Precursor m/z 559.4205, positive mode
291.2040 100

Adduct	[2M+Na]+
Formula	C15H28N2O2
Precursor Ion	C30H56N4NaO4+
Fragments	291.2040 C15H28N2NaO2+
Instrument	Bruker timsTOF Pro 2
Collision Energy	stepped 20/40/60 eV
Ccs	242.7
